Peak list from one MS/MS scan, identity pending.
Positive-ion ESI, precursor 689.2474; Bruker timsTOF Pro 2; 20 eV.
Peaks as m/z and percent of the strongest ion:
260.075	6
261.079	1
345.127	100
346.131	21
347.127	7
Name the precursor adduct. [2M+H]+. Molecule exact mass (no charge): 344.1195. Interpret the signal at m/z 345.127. C18H21N2O3S+. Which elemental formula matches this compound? C18H20N2O3S. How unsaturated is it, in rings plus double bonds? 10. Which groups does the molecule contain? amide, sulfone, aniline nitrogen, benzene ring. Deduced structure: O=C(CNc1cccc(CS(=O)(=O)c2ccccc2)c1)NC1CC1.
